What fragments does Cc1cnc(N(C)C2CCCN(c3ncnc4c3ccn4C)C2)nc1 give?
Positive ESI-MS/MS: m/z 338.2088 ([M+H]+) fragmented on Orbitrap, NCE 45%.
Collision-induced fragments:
STRONG [30-100%] at m/z 215.1290 [C12H15N4+].
MEDIUM [5-30%] at m/z 161.0820 [C8H9N4+], 187.0977 [C10H11N4+].
WEAK [0-5%] at m/z 338.2084 [C18H24N7+], 267.1241.
